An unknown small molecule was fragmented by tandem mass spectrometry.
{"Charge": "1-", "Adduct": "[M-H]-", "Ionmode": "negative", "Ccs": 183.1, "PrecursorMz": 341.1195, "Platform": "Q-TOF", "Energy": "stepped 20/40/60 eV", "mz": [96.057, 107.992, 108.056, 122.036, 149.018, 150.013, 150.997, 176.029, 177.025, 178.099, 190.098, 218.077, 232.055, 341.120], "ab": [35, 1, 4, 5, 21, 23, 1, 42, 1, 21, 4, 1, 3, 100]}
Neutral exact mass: 342.1263
Can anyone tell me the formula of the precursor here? C16H17N6OS-
Annotated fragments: 178.099 C9H12N3O-, 176.029 C8H6N3S-, 150.013 C6H4N3S-, 149.018 C7H5N2S-, 96.057 C4H6N3-
Looking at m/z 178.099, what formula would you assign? C9H12N3O-
To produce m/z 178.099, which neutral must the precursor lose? C7H5N3S
Determine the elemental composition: C16H18N6OS
rdbe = 11
Functional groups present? amide; aniline nitrogen; piperidine; thiophene; pyrazole; pyrimidine
Annotated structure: Cc1cc(NC(=O)C2CCCN(c3ncnc4sccc34)C2)[nH]n1
